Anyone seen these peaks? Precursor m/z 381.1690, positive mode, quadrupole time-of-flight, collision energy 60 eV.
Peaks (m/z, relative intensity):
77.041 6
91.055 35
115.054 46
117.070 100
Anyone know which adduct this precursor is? [M+Na]+
MONOISOTOPIC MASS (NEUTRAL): 358.1794
What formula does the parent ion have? C22H22N4NaO+
Q: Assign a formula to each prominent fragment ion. 117.070 C9H9+, 115.054 C9H7+, 91.055 C7H7+
Suggest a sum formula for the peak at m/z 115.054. C9H7+
Molecular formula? C22H22N4O
SMILES: C=Cc1ccc(Cn2c(=O)n3nc(CC(C)C)nc3c3ccccc32)cc1
